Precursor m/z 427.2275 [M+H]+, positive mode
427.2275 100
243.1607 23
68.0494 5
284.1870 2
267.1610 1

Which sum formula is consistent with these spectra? C22H30N6OS
Major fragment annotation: 243.1607 C14H19N4+, 68.0494 C4H6N+
How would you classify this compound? Carboxylic acids and derivatives / Amino acids, peptides, and analogues
Give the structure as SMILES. C1CN(C2CNC(C(=O)N3CCSC3)C2)CCN1c1cc(C)nn1-c1ccccc1
Name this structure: Teneligliptin
Instrument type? Orbitrap ID-X
Which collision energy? NCE 20%
